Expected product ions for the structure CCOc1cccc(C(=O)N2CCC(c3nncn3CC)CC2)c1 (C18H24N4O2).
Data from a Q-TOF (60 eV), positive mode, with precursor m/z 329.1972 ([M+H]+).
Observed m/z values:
77.039:64 91.055:59 92.026:8 93.034:49 103.055:10 121.029:40 121.065:100 149.060:43
CCS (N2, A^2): 182.1
